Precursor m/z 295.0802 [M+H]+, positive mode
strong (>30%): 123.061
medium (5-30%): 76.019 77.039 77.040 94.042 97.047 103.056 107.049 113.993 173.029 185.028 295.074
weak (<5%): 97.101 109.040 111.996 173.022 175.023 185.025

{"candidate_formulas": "C7H17ClF2N4O2S (+0.1 ppm), C9H14F4O6 (+0.9 ppm), C15H15FO3S (+1.1 ppm), C8H18ClF2N2O3P (+6.0 ppm); 50 CHNOPSFCl formulas within 10 ppm", "formula": "C15H15FO3S", "diagnostic_ions": "77.039 = phenyl", "groups": "sulfone; benzene ring; aryl fluoride", "smiles": "Cc1cc(F)ccc1COc1ccc(S(C)(=O)=O)cc1", "name": "4-fluoro-1-[(4-methanesulfonylphenoxy)methyl]-2-methylbenzene", "instrument": "Bruker timsTOF Pro 2", "collision_energy": "20/40/60 eV combined", "ccs": "171.3"}
